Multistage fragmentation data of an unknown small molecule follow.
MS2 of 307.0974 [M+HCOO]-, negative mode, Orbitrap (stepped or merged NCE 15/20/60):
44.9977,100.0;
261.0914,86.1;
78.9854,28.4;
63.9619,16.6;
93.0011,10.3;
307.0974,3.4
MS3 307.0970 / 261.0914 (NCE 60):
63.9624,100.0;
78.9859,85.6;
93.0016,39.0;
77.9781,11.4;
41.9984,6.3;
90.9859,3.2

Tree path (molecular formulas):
C11H19N2O6S-, minus CH2O2 gives C10H17N2O4S-
{"formula": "C10H18N2O4S", "smiles": "O=C(NC1CCCS(=O)(=O)C1)N1CCOCC1"}
